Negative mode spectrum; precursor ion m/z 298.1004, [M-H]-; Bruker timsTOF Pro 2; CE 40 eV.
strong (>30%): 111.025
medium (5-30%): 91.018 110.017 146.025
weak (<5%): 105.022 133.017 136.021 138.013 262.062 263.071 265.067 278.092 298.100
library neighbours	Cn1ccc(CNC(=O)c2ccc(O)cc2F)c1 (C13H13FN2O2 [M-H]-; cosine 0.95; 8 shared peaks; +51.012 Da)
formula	C16H14FN3O2
fragments	263.071 C15H9N3O2-; 262.062 C15H8N3O2-; 146.025 C8H4NO2-; 111.025 C6H4FO-; 91.018 C6H3O-
rdbe	11
smiles	Cn1c(CNC(=O)c2ccc(O)cc2F)nc2ccccc21
